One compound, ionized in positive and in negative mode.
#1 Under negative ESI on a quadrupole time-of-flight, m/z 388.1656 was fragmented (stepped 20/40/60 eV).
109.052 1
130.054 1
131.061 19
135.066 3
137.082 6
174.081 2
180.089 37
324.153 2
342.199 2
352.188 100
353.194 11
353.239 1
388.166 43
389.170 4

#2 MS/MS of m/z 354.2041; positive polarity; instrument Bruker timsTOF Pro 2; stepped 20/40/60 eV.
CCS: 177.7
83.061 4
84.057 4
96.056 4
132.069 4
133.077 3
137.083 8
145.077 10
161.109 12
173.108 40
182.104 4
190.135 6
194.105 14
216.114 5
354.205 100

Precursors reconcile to 353.1962 from 388.1656 as [M+Cl]-, 353.1968 from 354.2041 as [M+H]+.
{"formula": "C18H23N7O", "fragments": "from the [M+Cl]- precursor, 352.188 C18H22N7O-, 180.089 C7H10N5O-, 137.082 C6H9N4-, 135.066 C6H7N4-, 131.061 C8H7N2-", "smiles": "C1NC(C(=O)NCCc2nc3ccccc3n2CC)Cn2c(C)nnc21"}
